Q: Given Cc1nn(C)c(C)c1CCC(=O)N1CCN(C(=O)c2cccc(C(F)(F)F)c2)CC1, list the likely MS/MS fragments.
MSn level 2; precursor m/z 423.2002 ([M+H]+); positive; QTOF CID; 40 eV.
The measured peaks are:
123.0923 100
165.1029 17
173.0218 9 C8H4F3O+
216.0636 3 C10H9F3NO+
259.1064 11 C12H14F3N2O+
423.2018 14 C21H26F3N4O2+
Collision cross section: 182.0
